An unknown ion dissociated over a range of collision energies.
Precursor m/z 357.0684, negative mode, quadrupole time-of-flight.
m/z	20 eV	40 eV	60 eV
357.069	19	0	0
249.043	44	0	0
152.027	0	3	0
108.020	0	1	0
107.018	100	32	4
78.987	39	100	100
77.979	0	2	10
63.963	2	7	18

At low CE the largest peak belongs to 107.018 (C3H7O2S-); by high CE, 78.987 (CH3O2S-) is largest.
1. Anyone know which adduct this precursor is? [M-H]-
2. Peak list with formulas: 249.043 C12H10ClN2O2-, 107.018 C3H7O2S-, 78.987 CH3O2S-, 63.963 O2S-
3. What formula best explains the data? C15H19ClN2O4S
4. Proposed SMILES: c1cccc(N2CCCC(NC(=O)CS(=O)(=O)CC)C2=O)c1Cl
